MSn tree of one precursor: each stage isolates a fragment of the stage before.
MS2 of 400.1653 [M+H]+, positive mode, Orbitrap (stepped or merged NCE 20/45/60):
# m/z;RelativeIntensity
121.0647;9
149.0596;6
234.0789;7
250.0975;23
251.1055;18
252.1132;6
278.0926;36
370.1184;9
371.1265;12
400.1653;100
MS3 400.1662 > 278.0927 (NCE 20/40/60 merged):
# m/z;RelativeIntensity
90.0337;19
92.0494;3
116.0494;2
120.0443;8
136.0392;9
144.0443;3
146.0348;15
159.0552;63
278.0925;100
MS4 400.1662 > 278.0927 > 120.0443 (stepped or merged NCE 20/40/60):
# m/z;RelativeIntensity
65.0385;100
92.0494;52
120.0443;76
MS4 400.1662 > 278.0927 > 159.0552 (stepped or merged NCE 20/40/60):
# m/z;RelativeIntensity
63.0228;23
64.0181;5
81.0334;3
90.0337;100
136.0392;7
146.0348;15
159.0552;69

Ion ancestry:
C24H22N3O3+ -(C8H10O)-> C16H12N3O2+ -(C9H6N2O)-> C7H6NO+
C24H22N3O3+ -(C8H10O)-> C16H12N3O2+ -(C7H5NO)-> C9H7N2O+
{"formula": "C24H21N3O3", "smiles": "CCOc1ccccc1C(=O)Nc1cccc(-n2c(C)nc3ccccc3c2=O)c1"}
